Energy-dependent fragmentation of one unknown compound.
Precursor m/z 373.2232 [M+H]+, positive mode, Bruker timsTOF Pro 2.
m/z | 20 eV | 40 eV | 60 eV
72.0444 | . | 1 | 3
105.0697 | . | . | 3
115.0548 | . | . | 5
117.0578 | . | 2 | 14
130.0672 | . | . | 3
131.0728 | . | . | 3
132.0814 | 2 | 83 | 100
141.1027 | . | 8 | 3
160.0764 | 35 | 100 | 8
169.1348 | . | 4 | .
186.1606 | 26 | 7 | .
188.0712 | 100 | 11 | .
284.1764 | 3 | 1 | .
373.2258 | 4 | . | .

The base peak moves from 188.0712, C11H10NO2+, at the lowest energy to 132.0814, C9H10N+, at the highest.
1. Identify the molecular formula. C20H28N4O3
2. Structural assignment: CN(C)C(=O)N1CCN(C(=O)CN2C(=O)CCc3ccccc32)C(C)(C)C1
